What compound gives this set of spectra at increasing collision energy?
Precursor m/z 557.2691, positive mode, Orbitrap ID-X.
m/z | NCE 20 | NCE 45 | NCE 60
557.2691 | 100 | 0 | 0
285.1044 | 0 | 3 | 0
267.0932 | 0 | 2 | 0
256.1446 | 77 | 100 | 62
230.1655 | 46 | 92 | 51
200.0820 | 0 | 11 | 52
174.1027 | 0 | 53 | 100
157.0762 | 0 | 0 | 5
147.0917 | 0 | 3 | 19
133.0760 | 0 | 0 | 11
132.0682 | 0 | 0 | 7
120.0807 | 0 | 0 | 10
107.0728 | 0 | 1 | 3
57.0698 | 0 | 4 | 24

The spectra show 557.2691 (C31H34FN6O3+) as the strongest signal at low energy, with 174.1027 (C10H12N3+) taking its place at high energy.
1. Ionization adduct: [M+H]+
2. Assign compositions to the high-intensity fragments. 256.1446 C15H18N3O+; 230.1655 C14H20N3+; 200.0820 C11H10N3O+; 174.1027 C10H12N3+; 147.0917 C9H11N2+; 133.0760 C8H9N2+; 57.0698 C4H9+
3. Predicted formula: C31H33FN6O3
4. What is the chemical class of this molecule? Azoles / Pyrazoles
5. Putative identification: Pexmetinib
6. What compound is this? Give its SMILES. Cc1ccc(-n2nc(C(C)(C)C)cc2NC(=O)NCc2cc(F)ccc2Oc2ccc3c(cnn3CCO)c2)cc1
